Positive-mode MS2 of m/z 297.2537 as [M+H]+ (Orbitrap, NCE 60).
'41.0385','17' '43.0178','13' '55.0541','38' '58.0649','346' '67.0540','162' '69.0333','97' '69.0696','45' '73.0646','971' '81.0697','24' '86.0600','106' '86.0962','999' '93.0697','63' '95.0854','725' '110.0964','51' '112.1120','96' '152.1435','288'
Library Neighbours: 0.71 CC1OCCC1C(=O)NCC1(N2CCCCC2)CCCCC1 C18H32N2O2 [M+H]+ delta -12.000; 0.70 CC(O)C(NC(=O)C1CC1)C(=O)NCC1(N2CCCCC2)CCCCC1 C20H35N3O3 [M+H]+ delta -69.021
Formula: C17H32N2O2
Fragments: 152.1435 C10H18N+, 95.0854 C7H11+, 86.0962 C5H12N+, 73.0646 C4H9O+, 58.0649 C3H8N+
Smiles: C(C)(C)(OC)C(=O)NCC1(N2CCCCC2)CCCCC1
